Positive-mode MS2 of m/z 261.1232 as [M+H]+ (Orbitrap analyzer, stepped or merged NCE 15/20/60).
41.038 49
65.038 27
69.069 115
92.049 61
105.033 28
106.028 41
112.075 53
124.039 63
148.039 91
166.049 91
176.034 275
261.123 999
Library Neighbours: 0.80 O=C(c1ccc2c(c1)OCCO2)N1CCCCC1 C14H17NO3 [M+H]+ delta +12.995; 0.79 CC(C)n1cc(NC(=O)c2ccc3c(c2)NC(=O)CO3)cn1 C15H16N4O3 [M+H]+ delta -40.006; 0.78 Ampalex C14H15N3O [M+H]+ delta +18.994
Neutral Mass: 260.1161
Formula: C14H16N2O3
Diagnostic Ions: 105.033 = benzoyl
Rdbe: 8
Smiles: O=C1COc2ccc(C(=O)N3CCCCC3)cc2N1
